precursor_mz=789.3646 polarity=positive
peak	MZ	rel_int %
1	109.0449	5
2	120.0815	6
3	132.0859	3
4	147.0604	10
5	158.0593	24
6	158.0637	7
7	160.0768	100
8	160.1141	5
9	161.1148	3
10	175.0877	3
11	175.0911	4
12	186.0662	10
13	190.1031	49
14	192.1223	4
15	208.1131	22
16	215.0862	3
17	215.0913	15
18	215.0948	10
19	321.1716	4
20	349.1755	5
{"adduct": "[2M+H]+", "neutral_mass": "394.1805", "formula": "C22H23FN4O2", "precursor_ion": "C44H47F2N8O4+", "smiles": "n1nc(C(=O)N2CCC(O)(Cc3ccc(F)cc3)CC2)cn1-c1ccc(C)cc1", "instrument": "Bruker timsTOF Pro 2", "collision_energy": "60 eV", "ccs": "289.7"}
